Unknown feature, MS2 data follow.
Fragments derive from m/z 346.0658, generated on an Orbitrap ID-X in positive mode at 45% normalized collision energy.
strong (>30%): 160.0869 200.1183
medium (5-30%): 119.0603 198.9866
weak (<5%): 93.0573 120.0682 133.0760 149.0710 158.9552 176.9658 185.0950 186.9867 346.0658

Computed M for [M+H]+: 346.0658 - 1.0073 = 345.0585
The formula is C15H16BrN5 (-1.1 ppm, RDBE 10).
Top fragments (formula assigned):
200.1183 C12H14N3+, loss of C3H3BrN2
198.9866 C7H8BrN2+, loss of C8H9N3
160.0869 C9H10N3+, loss of C6H7BrN2
158.9552 C4H4BrN2+, loss of C11H13N3
120.0682 C7H8N2+, loss of C8H9BrN3
119.0603 C7H7N2+, loss of C8H10BrN3
Substructures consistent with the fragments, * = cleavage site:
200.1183 *CC1CN(c2nc(C)cc(C)c2C#N)C1
198.9866 *CC(C*)Cn1cc(Br)cn1
158.9552 *Cn1cc(Br)cn1
The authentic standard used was 2-{3-[(4-bromo-1H-pyrazol-1-yl)methyl]azetidin-1-yl}-4,6-dimethylpyridine-3-carbonitrile, C15H16BrN5, SMILES Cc1cc(C)c(C#N)c(N2CC(Cn3cc(Br)cn3)C2)n1.
